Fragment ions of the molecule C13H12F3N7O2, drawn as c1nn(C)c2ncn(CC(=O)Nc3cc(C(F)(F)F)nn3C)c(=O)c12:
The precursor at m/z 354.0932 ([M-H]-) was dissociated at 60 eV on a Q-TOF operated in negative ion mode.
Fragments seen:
strong (>30%): 149.0469
medium (5-30%): 134.0237 106.0415 79.0303 64.0064
weak (<5%): 121.0397 65.9977
